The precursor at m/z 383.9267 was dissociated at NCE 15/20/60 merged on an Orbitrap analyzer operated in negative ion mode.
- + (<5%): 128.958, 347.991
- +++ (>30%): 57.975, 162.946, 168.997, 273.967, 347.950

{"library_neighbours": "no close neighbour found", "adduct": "[M+Cl]-", "neutral_mass": "348.9580", "formula": "C11H9ClFN3OS3", "name": "N-(3-chloro-4-fluorophenyl)-2-{[3-(methylsulfanyl)-1,2,4-thiadiazol-5-yl]sulfanyl}acetamide", "smiles": "CSc1nsc(SCC(=O)Nc2ccc(F)c(Cl)c2)n1"}
